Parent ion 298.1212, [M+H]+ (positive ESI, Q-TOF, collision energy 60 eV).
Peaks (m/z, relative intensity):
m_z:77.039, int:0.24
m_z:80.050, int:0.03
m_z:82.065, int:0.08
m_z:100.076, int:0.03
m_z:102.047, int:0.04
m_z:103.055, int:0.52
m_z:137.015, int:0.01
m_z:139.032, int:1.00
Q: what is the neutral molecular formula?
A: C15H20ClNO3
Q: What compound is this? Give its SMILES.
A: COC1CC(CO)N(C(=O)Cc2cccc(C)c2Cl)C1
Q: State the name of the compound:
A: 2-(2-chloro-3-methylphenyl)-1-[(2S,4R)-2-(hydroxymethyl)-4-methoxypyrrolidin-1-yl]ethan-1-one
